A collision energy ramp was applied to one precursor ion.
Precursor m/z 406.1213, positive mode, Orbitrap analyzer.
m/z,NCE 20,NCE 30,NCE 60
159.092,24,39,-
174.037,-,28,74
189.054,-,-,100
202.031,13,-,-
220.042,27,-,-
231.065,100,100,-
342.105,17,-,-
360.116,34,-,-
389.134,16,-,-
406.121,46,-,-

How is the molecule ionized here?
[M+H]+
Formula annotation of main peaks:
360.116 C21H18N3OS+; 342.105 C21H16N3S+; 202.031 C11H8NOS+; 174.037 C10H8NS+; 159.092 C10H11N2+
Suggest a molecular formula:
C22H19N3O3S
What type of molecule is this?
Carboxylic acids and derivatives
Which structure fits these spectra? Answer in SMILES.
O=C(Cc1csc(-c2ccccc2)n1)NC(Cc1c[nH]c2ccccc12)C(=O)O
